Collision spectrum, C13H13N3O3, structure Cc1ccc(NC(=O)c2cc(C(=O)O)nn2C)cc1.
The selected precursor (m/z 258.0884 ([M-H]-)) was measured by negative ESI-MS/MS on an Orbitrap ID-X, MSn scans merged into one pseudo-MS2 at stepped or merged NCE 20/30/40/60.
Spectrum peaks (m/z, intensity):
strong (>30%): 125.0353 [C5H5N2O2-] 187.0874 258.0872 [C13H12N3O3-]
medium (5-30%): 41.9982 [CNO-] 54.0348 65.0142 [C3HN2-] 81.0455 [C4H5N2-] 97.0405 [C4H5N2O-] 131.0615 214.0980 [C12H12N3O-]
weak (<5%): 40.0190 110.0120 [C4H2N2O2-]
